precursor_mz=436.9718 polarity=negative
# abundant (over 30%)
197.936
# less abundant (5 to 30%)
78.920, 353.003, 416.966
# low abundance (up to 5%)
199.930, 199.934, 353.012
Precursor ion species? [M-H]-
Candidate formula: C16H12BrFN4O3S
Neutral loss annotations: FH (hydrogen fluoride) to 416.966
Peaks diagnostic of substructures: 78.920 = bromide
SMILES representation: Cc1ccc(-c2n[nH]c(NS(=O)(=O)c3cc(Br)c(C#N)cc3F)c2C)o1
Instrument: Bruker timsTOF Pro 2
Collision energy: 40 eV
Collision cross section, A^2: 189.8
